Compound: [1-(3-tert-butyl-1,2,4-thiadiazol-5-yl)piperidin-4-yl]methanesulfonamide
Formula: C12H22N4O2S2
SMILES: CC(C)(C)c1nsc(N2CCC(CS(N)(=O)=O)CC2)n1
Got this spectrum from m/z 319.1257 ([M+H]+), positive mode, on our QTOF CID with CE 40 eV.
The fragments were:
319.1264	999
304.1027	114
303.0955	66
238.1378	152
236.0525	130
210.1064	132
209.0419	69
182.0749	918
177.0695	49
170.0756	227
143.0641	295
128.0338	73
97.0886	57
96.0812	126
85.0889	48
84.0815	124
Collision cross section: 178.4
